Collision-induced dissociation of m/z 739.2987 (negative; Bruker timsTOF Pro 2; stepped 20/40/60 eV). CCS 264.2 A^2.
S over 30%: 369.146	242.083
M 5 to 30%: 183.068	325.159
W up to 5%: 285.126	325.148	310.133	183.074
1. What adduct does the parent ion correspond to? [2M-H]-
2. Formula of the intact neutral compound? C20H22N2O5
3. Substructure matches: carboxylic acid; amide; methoxy; aniline nitrogen; benzene ring; morpholine
4. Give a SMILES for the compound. COc1ccc(Nc2ccccc2C(=O)N2CCOC(CC(=O)O)C2)cc1
